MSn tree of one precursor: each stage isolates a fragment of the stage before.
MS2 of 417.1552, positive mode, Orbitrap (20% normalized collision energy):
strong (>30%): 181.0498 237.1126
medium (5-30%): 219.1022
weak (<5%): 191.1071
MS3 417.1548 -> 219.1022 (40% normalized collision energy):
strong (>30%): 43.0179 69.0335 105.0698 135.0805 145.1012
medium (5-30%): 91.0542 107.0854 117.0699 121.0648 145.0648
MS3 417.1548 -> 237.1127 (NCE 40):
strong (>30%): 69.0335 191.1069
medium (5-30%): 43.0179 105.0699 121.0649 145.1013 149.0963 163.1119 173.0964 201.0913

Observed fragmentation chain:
C22H25O8+ -(C9H10O5)-> C13H15O3+
C22H25O8+ -(C9H8O4)-> C13H17O4+
Adduct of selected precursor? [M+H]+. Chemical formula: C22H24O8. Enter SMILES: CC=CC1=CC2=C(CO1)C(=O)C(C)(O)C(OC(=O)c1c(O)cc(OC)c(O)c1C)C2.
